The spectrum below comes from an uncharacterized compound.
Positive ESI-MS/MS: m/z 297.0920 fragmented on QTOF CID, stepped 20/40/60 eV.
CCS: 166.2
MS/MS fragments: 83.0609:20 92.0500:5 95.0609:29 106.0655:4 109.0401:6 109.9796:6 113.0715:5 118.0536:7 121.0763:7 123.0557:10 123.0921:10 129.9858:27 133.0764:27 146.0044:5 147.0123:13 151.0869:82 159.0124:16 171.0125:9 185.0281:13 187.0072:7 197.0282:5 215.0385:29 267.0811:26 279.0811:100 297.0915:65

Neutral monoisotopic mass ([M+H]+): 297.0920 - 1.0073 = 296.0847 Da
Taking C13H14ClFN4O from the 47 candidates at 10 ppm (+2.4 ppm error, RDBE 8).
Fragment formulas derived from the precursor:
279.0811 C13H13ClFN4+, loss of water (H2O)
267.0811 C12H13ClFN4+, loss of formaldehyde (CH2O)
215.0385 C9H9ClFN2O+, loss of C4H6N2
151.0869 C8H11N2O+, loss of C5H4ClFN2
133.0764 C8H9N2+, loss of C5H6ClFN2O
129.9858 C5H2ClFN+, loss of C8H13N3O
95.0609 C5H7N2+, loss of C8H8ClFN2O
The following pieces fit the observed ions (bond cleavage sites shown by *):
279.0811 *CCC(Nc1ncc(Cl)cc1F)C(*)c1ccnn1C
267.0811 *CC(Nc1ncc(Cl)cc1F)C(*)c1ccnn1C
215.0385 *C1OCCC1Nc1ncc(Cl)cc1F
151.0869 *C1CCOC1c1ccnn1C
The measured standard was 5-chloro-3-fluoro-N-[(2S,3S)-2-(1-methyl-1H-pyrazol-5-yl)oxolan-3-yl]pyridin-2-amine (C13H14ClFN4O), SMILES Cn1nccc1C1OCCC1Nc1ncc(Cl)cc1F.
